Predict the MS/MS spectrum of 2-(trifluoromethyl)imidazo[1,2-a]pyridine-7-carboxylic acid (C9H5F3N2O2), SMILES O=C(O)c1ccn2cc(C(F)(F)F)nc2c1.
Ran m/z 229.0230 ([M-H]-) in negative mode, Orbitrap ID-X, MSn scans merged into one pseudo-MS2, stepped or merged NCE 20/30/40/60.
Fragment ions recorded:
# over 30%
88.000	185.033
# 5 to 30%
91.030	145.020	165.027	229.022
# up to 5%
50.003	98.003	125.014	159.017
